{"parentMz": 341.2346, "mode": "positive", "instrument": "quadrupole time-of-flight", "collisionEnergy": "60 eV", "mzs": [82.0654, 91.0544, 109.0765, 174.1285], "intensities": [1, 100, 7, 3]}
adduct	[M+H]+
neutral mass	340.2263
candidate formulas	C20H28N4O (+3.0 ppm), C10H26F2N10O (+4.1 ppm), C13H25FN10 (+7.5 ppm), C17H34F2O2S (+7.5 ppm); 20 CHNOPSFCl formulas within 10 ppm
formula	C20H28N4O
fragments	109.0765 C6H9N2+, 91.0544 C7H7+
diagnostic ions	91.0544 = benzyl/tropylium
smiles	Cc1cc(C)n(CC(=O)N(C)C2CCCN(Cc3ccccc3)C2)n1
